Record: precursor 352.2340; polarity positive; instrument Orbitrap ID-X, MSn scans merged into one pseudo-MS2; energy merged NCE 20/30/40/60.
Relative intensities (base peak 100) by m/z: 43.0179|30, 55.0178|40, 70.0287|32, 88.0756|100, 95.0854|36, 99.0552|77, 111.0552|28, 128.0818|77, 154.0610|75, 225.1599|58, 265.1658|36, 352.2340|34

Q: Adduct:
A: [M+H]+
Q: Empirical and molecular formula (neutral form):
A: C17H29N5O3
Q: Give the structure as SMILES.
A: Cc1noc(CCNC(=O)NCC2(N3CCOCC3)CCCCC2)n1
